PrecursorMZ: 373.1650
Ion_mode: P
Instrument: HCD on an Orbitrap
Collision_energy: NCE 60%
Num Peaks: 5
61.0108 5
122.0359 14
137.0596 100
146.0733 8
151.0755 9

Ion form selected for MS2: [M+H]+. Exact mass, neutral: 372.1573. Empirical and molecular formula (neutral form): C21H24O6. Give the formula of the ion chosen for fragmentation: C21H25O6+. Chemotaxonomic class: Lignans, neolignans and related compounds > Furanoid lignans > Tetrahydrofuran lignans. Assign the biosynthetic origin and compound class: Shikimates and Phenylpropanoids / Lignans. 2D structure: COc1cc(CC2C(=O)OCC2Cc2ccc(OC)c(OC)c2)ccc1O. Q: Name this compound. Arctigenin.
